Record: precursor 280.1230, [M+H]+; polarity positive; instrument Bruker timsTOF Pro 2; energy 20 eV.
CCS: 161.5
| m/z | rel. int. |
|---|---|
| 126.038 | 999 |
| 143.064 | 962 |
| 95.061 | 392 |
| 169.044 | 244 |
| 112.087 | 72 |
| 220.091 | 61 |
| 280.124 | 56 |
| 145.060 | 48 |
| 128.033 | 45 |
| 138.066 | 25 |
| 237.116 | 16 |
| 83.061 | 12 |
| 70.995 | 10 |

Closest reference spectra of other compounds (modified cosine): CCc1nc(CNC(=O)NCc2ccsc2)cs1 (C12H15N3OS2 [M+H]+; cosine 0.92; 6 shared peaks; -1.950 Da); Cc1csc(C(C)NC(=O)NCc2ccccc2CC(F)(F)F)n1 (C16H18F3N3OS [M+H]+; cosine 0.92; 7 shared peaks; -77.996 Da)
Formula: C12H17N5OS
Double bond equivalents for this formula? 7
Please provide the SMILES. c1sc(CC)nc1CNC(=O)NCc1ccnn1C
Which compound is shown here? 3-[(2-ethyl-1,3-thiazol-4-yl)methyl]-1-[(1-methyl-1H-pyrazol-5-yl)methyl]urea
